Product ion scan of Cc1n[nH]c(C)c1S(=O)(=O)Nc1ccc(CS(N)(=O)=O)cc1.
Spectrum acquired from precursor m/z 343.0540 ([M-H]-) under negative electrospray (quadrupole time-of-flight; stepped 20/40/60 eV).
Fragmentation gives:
262.0661 999 C12H12N3O2S-
343.0543 451 C12H15N4O4S2-
158.0160 222 C5H6N2O2S-
79.9817 200 H2NO2S-
95.0623 189 C5H7N2-
279.0919 146
94.0538 141 C5H6N2-
77.9662 109 NO2S-
183.0234 94 C7H7N2O2S-
110.0488 34
61.9703 31 NOS-
168.0142 29
